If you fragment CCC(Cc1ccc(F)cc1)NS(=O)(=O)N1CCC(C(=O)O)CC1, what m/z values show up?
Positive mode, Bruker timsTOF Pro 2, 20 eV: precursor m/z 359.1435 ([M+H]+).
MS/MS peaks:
- >30%: 109.0459, 151.0930, 191.0492, 209.0600, 359.1447
- 5-30%: 112.0766, 130.0873, 163.0546, 164.0394, 192.0353, 341.1327
